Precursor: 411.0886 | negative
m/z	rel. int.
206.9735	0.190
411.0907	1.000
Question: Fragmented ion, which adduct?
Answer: [M-H]-
Question: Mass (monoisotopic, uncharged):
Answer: 412.0957
Question: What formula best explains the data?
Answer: C19H22Cl2N2O4
Question: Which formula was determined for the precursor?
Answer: C19H21Cl2N2O4-
Question: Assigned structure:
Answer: CCOc1c(Cl)cc(C(=O)NCC(c2ccco2)N2CCOCC2)cc1Cl
Question: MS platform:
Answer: Orbitrap ID-X
Question: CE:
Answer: NCE 20
